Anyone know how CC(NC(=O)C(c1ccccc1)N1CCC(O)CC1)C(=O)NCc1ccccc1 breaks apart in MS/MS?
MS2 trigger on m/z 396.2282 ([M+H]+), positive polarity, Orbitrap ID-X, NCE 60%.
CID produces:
91.054 100
190.123 84
132.080 7
44.049 6
120.080 5
105.070 4
218.073 4
